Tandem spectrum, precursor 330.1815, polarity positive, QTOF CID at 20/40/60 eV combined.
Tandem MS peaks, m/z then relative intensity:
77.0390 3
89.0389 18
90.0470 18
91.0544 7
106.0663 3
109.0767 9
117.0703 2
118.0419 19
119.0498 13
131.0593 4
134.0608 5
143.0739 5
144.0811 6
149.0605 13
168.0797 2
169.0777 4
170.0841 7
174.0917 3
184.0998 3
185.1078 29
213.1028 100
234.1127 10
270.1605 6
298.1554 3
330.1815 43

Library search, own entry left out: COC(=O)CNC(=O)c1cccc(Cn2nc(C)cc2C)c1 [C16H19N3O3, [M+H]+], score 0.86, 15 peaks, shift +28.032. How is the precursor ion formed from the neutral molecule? [M+H]+. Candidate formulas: C18H23N3O3 (+0.9 ppm), C12H25F2N3O5 (-6.1 ppm), C12H28ClN3O5 (+7.5 ppm), C16H22F3N3O (+8.3 ppm); 35 CHNOPSFCl formulas within 10 ppm. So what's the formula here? C18H23N3O3. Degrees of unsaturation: 9. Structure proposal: COC(=O)C(C)(C)NC(=O)c1cccc(Cn2nc(C)cc2C)c1. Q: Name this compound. methyl 2-({3-[(3,5-dimethyl-1H-pyrazol-1-yl)methyl]phenyl}formamido)-2-methylpropanoate.
